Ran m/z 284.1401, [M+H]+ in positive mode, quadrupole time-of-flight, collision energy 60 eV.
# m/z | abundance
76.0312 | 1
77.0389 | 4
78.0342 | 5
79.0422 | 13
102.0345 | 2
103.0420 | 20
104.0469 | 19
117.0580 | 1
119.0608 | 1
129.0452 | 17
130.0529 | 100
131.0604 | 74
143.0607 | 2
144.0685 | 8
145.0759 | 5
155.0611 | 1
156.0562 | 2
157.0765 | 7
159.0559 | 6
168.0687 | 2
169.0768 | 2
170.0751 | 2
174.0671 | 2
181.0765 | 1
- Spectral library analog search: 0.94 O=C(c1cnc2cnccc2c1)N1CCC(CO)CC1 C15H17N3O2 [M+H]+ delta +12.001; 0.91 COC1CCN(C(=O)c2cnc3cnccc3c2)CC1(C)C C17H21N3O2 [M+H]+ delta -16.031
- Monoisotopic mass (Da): 283.1321
- Formulas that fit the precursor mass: C9H17N9S (+0.2 ppm), C10H23Cl2N5 (-0.8 ppm), C16H17N3O2 (+2.6 ppm); 20 CHNOPSFCl formulas within 10 ppm
- What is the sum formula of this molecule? C16H17N3O2
- Precursor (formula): C16H18N3O2+
- Which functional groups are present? amide, pyridine
- Structure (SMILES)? O=C(c1cnc2cnccc2c1)N1CCOCC2(CC2)C1
